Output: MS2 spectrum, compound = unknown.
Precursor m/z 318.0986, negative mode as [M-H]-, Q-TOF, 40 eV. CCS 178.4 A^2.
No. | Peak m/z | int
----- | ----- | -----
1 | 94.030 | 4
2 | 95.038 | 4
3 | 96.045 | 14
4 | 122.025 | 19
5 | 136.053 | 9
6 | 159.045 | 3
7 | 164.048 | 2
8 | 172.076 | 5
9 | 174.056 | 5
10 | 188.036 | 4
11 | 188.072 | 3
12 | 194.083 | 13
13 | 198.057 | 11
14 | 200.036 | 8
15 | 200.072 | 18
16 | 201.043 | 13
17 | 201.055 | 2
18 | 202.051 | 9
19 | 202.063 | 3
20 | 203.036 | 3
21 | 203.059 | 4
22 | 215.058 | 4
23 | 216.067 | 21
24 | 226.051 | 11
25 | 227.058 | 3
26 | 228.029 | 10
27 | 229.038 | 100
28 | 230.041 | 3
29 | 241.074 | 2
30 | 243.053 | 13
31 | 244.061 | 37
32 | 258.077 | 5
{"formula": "C16H17NO6", "groups": "carboxylic acid, amide, methoxy, benzene ring, furan", "smiles": "COc1cc(C)c(C(=O)NCc2ccc(C(=O)O)o2)cc1OC", "name": "5-{[(4,5-dimethoxy-2-methylphenyl)formamido]methyl}furan-2-carboxylic acid"}
